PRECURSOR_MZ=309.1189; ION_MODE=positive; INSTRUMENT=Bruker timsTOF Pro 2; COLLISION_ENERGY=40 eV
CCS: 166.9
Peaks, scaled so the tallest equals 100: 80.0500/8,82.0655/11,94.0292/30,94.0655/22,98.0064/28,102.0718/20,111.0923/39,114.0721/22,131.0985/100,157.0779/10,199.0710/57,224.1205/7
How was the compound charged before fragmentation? [M+H]+. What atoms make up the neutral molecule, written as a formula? C14H17FN4OS. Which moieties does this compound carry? amide, tertiary amine, pyrrolidine, thiazole. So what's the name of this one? N-{[(2S,4S)-4-fluoro-1-[(1,3-thiazol-2-yl)methyl]pyrrolidin-2-yl]methyl}-1H-pyrrole-2-carboxamide. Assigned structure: O=C(NCC1CC(F)CN1Cc1nccs1)c1ccc[nH]1.
